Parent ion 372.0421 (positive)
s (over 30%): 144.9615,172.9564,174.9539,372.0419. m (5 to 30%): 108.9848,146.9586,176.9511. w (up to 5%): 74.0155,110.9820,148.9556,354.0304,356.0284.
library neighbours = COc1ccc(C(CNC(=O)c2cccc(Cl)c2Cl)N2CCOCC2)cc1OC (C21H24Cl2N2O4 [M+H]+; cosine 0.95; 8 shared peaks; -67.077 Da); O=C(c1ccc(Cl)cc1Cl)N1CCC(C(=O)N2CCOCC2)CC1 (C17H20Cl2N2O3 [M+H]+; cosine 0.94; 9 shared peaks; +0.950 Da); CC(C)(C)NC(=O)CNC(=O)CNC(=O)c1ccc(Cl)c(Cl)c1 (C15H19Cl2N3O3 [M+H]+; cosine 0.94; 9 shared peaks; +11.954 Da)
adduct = [M+H]+
formula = C17H11Cl2N5O
fragments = 172.9564 C7H3Cl2O+; 144.9615 C6H3Cl2+; 108.9848 C6H2Cl+
groups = amide; nitrile; benzene ring; aryl chloride
smiles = Cc1nc(NC(=O)c2ccc(Cl)cc2Cl)n(-c2ccc(C#N)cc2)n1
name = 2,4-dichloro-N-[1-(4-cyanophenyl)-3-methyl-1H-1,2,4-triazol-5-yl]benzamide
instrument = Bruker timsTOF Pro 2
collision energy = 20/40/60 eV combined
ccs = 185.7
